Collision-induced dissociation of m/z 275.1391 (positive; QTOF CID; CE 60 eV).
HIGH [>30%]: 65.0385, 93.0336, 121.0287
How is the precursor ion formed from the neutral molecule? [M+H]+. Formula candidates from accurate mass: C15H18N2O3 (+0.3 ppm), C7H20ClFN6O2 (-0.8 ppm), C13H20F2N2S (+1.1 ppm), C10H19ClN6O (+3.4 ppm), C10H18F4N2O2 (+5.0 ppm); 19 CHNOPSFCl formulas within 10 ppm. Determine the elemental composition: C15H18N2O3. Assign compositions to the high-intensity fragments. 121.0287 C7H5O2+; 93.0336 C6H5O+; 65.0385 C5H5+. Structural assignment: CCOc1ccc(C(=O)N(C)Cc2cc(C)on2)cc1.
